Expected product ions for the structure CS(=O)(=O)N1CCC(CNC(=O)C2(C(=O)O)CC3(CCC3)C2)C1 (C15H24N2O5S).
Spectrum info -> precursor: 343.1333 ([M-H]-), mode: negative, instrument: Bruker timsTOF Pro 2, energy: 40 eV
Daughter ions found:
63.963 6
76.970 4
78.987 25
93.998 33
138.093 93
177.070 6
221.166 100
299.145 19
